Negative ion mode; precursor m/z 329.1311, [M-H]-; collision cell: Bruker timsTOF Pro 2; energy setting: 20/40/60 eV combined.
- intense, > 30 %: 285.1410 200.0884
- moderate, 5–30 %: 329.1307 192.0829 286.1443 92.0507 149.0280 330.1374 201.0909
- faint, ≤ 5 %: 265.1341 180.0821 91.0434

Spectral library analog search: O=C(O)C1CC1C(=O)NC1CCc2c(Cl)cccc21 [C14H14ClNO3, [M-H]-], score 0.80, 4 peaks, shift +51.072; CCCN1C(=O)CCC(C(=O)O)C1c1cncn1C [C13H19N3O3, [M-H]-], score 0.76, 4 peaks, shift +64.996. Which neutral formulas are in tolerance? C18H19FN2O3 (+1.2 ppm), C21H18N2O2 (+4.7 ppm), C13H19F5N2O2 (+5.2 ppm), C11H16F2N8O2 (+5.9 ppm), C13H28ClO5P (+6.3 ppm); 59 CHNOPSFCl formulas within 10 ppm. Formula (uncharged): C18H19FN2O3. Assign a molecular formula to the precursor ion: C18H18FN2O3-. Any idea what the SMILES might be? CCCN(Cc1ccccc1F)C(=O)c1cc(C(=O)O)cnc1C.
